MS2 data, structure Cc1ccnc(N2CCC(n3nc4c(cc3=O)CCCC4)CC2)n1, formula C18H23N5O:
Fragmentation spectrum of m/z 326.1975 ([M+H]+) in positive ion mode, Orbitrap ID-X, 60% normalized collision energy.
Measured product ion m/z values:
strong (>30%): 122.0713 [C6H8N3+] 148.0870 [C8H10N3+] 176.1184 [C10H14N3+]
medium (5-30%): 151.0867 [C8H11N2O+]
weak (<5%): 110.0713 [C5H8N3+] 111.0553 55.0542 [C4H7+] 67.0542 [C5H7+]
